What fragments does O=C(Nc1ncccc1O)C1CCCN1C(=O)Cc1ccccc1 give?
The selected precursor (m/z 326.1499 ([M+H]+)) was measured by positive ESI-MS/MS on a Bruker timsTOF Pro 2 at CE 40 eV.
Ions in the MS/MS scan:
Large (> 30 %): m/z 70.0656 [C4H8N+]	91.0546 [C7H7+]
Medium (5–30 %): m/z 111.0558 [C5H7N2O+]	216.1026 [C13H14NO2+]
Small (≤ 5 %): m/z 121.0400 [C6H5N2O+]	211.0868 [C13H11N2O+]
